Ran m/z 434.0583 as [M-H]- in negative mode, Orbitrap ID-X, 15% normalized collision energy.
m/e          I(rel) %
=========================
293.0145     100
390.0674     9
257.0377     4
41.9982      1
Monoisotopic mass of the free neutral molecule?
435.0656
Provide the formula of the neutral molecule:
C19H18ClN3O5S
Which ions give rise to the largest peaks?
390.0674 C18H17ClN3O3S-, 293.0145 C13H10ClN2O2S-
Mass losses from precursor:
CO2 (carbon dioxide) to 390.0674
Assign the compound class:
Amino acids, peptides, and analogues
Enter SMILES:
Cc1onc(-c2ccccc2Cl)c1C(=O)NC1C(=O)N2C1SC(C)(C)C2C(=O)O
Compound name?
cloxacillin
